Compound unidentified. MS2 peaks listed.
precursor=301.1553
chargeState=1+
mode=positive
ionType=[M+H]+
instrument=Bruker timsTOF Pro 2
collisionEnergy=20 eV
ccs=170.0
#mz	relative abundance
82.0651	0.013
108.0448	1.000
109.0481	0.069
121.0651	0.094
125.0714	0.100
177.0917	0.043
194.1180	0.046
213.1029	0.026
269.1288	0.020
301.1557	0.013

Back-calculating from [M+H]+, 301.1553 - 1.0073 yields a neutral mass of 300.1480 Da.
Only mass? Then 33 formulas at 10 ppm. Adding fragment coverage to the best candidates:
C17H20N2O3 +2.1 ppm, 95%
C12H21ClN6O +5.0 ppm, 95%
C11H21N6O2P +5.5 ppm, 95%
Candidate C17H20N2O3 preferred (+2.1 ppm, RDBE 9); candidates such as C12H21ClN6O achieve the same coverage only with more heteroatom kinds.
Explained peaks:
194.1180 C11H16NO2+, loss of C6H5NO
177.0917 C11H13O2+, loss of C6H8N2O
125.0714 C6H9N2O+, loss of C11H12O2
108.0448 C6H6NO+, loss of C11H15NO2
Suggested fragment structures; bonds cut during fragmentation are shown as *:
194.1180 *NC(c1ccccc1)C(C)C(=O)OC
177.0917 *C(c1ccccc1)C(C)C(=O)OC
125.0714 *NC(=O)c1cc[nH]c1C
108.0448 *C(=O)c1cc[nH]c1C
The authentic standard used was methyl 2-methyl-3-[(2-methyl-1H-pyrrol-3-yl)formamido]-3-phenylpropanoate, C17H20N2O3, SMILES COC(=O)C(C)C(NC(=O)c1cc[nH]c1C)c1ccccc1.
